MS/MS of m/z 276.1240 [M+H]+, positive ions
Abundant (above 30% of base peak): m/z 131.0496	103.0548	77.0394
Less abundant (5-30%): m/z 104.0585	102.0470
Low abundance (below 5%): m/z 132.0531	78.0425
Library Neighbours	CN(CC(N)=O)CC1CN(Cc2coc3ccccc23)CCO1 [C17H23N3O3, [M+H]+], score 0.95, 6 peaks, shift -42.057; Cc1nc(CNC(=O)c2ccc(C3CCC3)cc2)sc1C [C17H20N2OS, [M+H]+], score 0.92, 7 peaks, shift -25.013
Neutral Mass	275.1158
Formula	C15H17NO4
Name	2-{4-[(1-benzofuran-3-yl)methyl]morpholin-2-yl}acetic acid
Smiles	c1oc2ccccc2c1CN1CCOC(CC(=O)O)C1
Instrument	Bruker timsTOF Pro 2
Collision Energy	60 eV
